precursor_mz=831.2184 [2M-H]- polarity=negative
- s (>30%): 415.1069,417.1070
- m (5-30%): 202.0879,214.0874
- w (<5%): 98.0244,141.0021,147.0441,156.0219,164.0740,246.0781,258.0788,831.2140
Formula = C21H21ClN2O5
Smiles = C(=O)(NC(Cc1ccccc1)C(=O)O)C1CC(=O)N(c2cc(Cl)ccc2OC)C1
Instrument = Bruker timsTOF Pro 2
Collision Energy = 20/40/60 eV combined
Ccs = 272.2
